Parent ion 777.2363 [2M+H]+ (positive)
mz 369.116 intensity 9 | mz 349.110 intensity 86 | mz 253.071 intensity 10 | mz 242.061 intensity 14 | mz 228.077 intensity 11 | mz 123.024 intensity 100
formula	C19H15F3N4O2
precursor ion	C38H31F6N8O4+
smiles	Cc1[nH]nc(C(F)F)c1NC(=O)c1cccc(NC(=O)c2ccc(F)cc2)c1
instrument	Bruker timsTOF Pro 2
collision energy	60 eV
ccs	285.3
